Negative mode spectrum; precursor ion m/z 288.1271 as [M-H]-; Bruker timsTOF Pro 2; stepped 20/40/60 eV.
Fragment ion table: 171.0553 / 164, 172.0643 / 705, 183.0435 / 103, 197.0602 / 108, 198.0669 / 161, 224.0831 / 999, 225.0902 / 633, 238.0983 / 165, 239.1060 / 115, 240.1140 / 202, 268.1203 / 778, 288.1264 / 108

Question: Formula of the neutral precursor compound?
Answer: C14H16FN5O
Question: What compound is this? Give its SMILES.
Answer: CC(C)C(=O)Nc1cc(-n2nnnc2C2CC2)ccc1F
Question: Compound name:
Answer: N-[5-(5-cyclopropyl-1H-1,2,3,4-tetrazol-1-yl)-2-fluorophenyl]-2-methylpropanamide
